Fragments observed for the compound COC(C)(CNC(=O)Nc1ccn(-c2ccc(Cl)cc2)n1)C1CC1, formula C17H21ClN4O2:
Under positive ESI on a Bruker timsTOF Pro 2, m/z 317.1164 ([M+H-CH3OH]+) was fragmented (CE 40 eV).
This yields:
peaks <- data.frame(m_z = c(77.0371, 81.0728, 122.0598, 220.0274),
  int = c(28, 46, 4, 100),
  ion = c("C6H5+", NA, "C7H8NO+", "C10H7ClN3O+"))
